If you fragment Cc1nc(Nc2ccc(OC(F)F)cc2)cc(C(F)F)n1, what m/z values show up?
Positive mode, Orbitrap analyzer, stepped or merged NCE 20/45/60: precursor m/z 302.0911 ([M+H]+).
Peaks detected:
<peaks>
42.034(3)
184.057(4)
190.058(6)
191.061(3)
211.068(4)
214.047(4)
235.092(6)
241.058(6)
261.065(18)
302.091(100)
</peaks>
